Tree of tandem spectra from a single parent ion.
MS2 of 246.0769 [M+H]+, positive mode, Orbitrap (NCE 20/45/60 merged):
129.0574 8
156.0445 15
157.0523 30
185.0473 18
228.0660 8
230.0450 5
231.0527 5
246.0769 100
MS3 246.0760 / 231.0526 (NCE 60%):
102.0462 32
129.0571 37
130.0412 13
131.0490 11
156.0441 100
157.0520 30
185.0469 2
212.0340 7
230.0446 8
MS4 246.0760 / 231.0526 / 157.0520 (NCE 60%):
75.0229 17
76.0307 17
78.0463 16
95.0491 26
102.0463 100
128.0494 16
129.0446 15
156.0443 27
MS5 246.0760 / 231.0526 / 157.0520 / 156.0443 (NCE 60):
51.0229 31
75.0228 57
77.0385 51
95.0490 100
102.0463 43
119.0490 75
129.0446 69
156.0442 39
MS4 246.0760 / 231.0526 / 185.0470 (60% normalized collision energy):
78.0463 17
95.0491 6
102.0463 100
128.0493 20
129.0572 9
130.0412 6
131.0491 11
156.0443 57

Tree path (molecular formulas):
C13H12NO4+, minus CH3 gives C12H9NO4+, minus C2H2O3 gives C10H7NO+, minus H gives C10H6NO+
C13H12NO4+, minus CH3 gives C12H9NO4+, minus CH2O2 gives C11H7NO2+
1. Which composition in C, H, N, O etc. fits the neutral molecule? C13H11NO4
2. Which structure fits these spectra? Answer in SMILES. COc1ccccc1-c1ccc(C(=O)O)c(=O)[nH]1
3. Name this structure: 6-(2-methoxyphenyl)-2-oxo-1,2-dihydropyridine-3-carboxylic acid
